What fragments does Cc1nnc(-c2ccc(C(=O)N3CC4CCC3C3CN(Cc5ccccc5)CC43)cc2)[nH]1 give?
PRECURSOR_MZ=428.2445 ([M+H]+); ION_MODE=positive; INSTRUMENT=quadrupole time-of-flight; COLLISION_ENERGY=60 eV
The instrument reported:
strong, over 30%: [91.054]
medium, 5 to 30%: [158.072 186.066]
weak, up to 5%: [65.038]
